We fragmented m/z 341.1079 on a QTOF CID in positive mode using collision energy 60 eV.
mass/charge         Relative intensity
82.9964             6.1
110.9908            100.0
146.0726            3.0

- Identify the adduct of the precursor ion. [M+H]+
- Composition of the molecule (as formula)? C17H16N4O2S
- Structural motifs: amide, benzene ring, morpholine, thiophene
- Predicted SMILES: O=C(c1cccs1)N1CCOCC1c1ncnn1-c1ccccc1
